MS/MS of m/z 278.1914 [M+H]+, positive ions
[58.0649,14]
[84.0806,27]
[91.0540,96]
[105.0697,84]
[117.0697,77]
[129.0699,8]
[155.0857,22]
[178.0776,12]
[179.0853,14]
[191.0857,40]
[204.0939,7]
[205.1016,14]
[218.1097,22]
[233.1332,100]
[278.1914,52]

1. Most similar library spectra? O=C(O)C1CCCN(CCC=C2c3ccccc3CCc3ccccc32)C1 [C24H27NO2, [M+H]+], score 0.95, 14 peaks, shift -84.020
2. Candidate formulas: C17H24FNO (-0.2 ppm), C20H23N (+3.9 ppm), C14H25F2NO2 (-4.4 ppm)
3. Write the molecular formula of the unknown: C20H23N
4. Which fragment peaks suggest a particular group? 91.0540 = benzyl/tropylium; 58.0649 = dimethyliminium
5. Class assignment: Dibenzocycloheptenes
6. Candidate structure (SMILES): CN(C)CCC=C1c2ccccc2CCc2ccccc21
7. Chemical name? amitriptyline
8. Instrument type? Orbitrap ID-X
9. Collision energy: 30% (normalized)
